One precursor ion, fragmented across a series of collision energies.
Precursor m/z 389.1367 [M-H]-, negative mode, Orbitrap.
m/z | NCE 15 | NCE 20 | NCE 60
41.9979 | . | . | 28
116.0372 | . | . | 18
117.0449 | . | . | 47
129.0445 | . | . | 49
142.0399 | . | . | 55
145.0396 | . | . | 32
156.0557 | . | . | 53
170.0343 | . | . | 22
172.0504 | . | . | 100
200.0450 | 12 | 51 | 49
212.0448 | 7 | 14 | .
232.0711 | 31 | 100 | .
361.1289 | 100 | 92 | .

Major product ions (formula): 41.9979 CNO-. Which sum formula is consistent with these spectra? C20H18N6O3. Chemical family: Benzoic acids and derivatives. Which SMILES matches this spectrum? c1cc(C(=O)NC(Cc2c[nH]c3ccccc23)C(=O)OC)cc(-n2cnnn2)c1.
